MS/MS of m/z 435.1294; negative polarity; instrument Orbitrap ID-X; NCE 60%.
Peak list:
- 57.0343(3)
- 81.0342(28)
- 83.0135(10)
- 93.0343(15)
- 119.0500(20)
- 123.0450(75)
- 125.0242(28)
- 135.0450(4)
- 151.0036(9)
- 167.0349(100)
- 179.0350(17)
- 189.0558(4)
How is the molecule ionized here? [M-H]-. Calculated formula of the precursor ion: C21H23O10-. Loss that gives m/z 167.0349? C13H16O6. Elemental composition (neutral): C21H24O10. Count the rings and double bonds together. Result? 10. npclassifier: Shikimates and Phenylpropanoids; Flavonoids; Chalcones. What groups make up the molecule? ketone, phenol, alcohol, glycoside, benzene ring. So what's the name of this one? Phlorizin. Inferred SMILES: O=C(CCc1ccc(O)cc1)c1c(O)cc(O)cc1OC1OC(CO)C(O)C(O)C1O.
